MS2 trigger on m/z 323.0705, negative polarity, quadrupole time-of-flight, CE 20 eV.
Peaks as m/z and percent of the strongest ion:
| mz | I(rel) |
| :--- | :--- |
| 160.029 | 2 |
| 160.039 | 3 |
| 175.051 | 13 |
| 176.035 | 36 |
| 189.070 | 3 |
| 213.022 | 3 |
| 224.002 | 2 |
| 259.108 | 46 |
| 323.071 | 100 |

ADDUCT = [M-H]-
NEUTRAL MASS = 324.0780
PRECURSOR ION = C14H15N2O5S-
FRAGMENTS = 160.039 C9H6NO2-
FORMULA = C14H16N2O5S
RDBE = 8
GROUPS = imide; alcohol; sulfonamide; benzene ring
SMILES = CN1C(=O)c2ccc(S(=O)(=O)NC3CCCC3O)cc2C1=O
